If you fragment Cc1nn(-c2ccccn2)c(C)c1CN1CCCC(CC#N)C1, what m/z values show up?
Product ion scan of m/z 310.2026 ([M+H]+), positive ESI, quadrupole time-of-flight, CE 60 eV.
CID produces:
78.034 100 C5H4N+
117.058 21
119.061 28 C7H7N2+
143.062 30 C9H7N2+
144.068 29 C9H8N2+
145.076 68 C9H9N2+
159.092 76 C10H11N2+
168.069 66 C11H8N2+
169.076 86 C11H9N2+
170.073 56 C10H8N3+
184.087 21 C11H10N3+
186.104 41 C11H12N3+
Collision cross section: 170.0
